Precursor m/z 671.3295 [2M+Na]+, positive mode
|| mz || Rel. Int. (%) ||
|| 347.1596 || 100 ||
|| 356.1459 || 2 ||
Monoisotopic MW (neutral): 324.1699. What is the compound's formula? C17H20N6O. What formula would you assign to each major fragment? 347.1596 C17H20N6NaO+. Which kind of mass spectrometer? Bruker timsTOF Pro 2. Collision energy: 20 eV. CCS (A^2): 256.7.
